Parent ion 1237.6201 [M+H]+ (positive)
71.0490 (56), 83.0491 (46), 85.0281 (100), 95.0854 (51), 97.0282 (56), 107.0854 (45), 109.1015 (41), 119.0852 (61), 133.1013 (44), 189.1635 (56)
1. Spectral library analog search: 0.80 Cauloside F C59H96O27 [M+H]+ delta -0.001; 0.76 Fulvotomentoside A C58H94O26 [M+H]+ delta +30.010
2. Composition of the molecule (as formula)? C59H96O27
3. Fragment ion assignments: 97.0282 C5H5O2+, 85.0281 C4H5O2+, 83.0491 C5H7O+, 71.0490 C4H7O+
4. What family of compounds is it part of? Terpene glycosides
5. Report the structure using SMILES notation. CC1OC(OC2C(CO)OC(OCC3OC(OC(=O)C45CCC(C)(C)CC4C4=CCC6C7(C)CCC(OC8OCC(O)C(OC9OC(CO)C(O)C(O)C9O)C8O)C(C)(CO)C7CCC6(C)C4(C)CC5)C(O)C(O)C3O)C(O)C2O)C(O)C(O)C1O
6. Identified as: leiyemudanoside B
7. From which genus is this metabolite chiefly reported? Akebia
8. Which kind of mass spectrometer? Orbitrap ID-X
9. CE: NCE 60
